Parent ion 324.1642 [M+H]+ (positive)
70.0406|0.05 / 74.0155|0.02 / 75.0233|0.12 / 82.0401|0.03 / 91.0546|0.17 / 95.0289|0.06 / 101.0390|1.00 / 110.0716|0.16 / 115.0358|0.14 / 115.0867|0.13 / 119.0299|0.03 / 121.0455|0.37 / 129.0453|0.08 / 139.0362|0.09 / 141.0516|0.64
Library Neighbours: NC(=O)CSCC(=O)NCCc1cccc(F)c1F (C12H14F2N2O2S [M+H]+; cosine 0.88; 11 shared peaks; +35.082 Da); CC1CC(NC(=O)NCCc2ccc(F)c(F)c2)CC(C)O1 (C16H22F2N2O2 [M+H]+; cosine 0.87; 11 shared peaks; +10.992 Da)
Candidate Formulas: C12H20F3N5O2 (0.0 ppm), C15H19F2N5O (+3.6 ppm), C15H27F2NS2 (+5.0 ppm), C14H29NO3S2 (-6.1 ppm); 25 CHNOPSFCl formulas within 10 ppm
Formula: C15H19F2N5O
Fragments: 141.0516 C8H7F2+; 101.0390 C8H5+; 91.0546 C7H7+
Diagnostic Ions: 91.0546 = benzyl/tropylium
Rdbe: 8
Smiles: n1cnn(CCCNC(=O)N(C)C(C)c2ccc(F)c(F)c2)c1
Instrument: Bruker timsTOF Pro 2
Collision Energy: 60 eV
Ccs: 173.8
